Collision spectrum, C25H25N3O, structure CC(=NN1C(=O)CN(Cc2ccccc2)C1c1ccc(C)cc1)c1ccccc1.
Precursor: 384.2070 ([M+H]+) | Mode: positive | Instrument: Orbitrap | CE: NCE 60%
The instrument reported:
≤ 5 % at m/z 65.0382; 77.0384; 95.0488; 119.0597.
5–30 % at m/z 105.0694; 118.0647; 120.0803; 237.1385.
> 30 % at m/z 91.0538.
